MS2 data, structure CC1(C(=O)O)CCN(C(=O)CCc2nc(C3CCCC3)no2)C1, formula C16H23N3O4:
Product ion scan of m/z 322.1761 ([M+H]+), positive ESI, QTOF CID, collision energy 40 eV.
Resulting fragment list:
ABUNDANT (30-100%) at m/z 212.093, 184.098 [C9H14NO3+], 128.072 [C6H10NO2+], 84.082 [C5H10N+].
LESS ABUNDANT (5-30%) at m/z 112.076 [C6H10NO+], 137.073 [C7H9N2O+], 130.088 [C6H12NO2+], 165.067 [C8H9N2O2+], 125.035 [C5H5N2O2+], 112.040 [C5H6NO2+], 84.046 [C4H6NO+], 156.067 [C7H10NO3+], 166.085, 94.066 [C6H8N+].
LOW ABUNDANCE (0-5%) at m/z 100.041 [C4H6NO2+], 111.093 [C6H11N2+], 156.101, 110.098 [C7H12N+], 142.088 [C7H12NO2+], 85.031 [C4H5O2+].
Collision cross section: 179.7
